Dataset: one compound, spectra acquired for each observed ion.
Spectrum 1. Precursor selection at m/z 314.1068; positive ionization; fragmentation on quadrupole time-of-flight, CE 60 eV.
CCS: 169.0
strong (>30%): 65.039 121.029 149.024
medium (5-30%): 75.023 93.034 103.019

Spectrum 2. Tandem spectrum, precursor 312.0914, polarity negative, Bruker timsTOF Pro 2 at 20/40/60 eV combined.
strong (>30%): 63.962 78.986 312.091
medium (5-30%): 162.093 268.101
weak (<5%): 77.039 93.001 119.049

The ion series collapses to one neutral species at 313.0995 from 314.1068 as [M+H]+; 313.0987 from 312.0914 as [M-H]-.
1. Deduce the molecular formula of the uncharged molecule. C14H19NO5S
2. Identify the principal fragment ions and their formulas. from the [M+H]+ precursor, 149.024 C8H5O3+, 121.029 C7H5O2+, 103.019 C7H3O+, 93.034 C6H5O+, 65.039 C5H5+
3. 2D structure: CC(C)N(CCS(C)(=O)=O)C(=O)c1ccc(C(=O)O)cc1
